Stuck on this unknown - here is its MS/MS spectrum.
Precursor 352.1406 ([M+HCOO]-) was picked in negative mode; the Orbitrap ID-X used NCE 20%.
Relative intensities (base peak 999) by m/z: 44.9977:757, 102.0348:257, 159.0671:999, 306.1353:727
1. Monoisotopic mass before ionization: 307.1433
2. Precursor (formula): C18H18N5O3-
3. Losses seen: CH2O2 (formic acid from the adduct) to 306.1353
4. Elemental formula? C17H17N5O
5. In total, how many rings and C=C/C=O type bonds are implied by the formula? 12
6. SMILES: CC(NC(=O)Cn1nnc(-c2ccccc2)n1)c1ccccc1
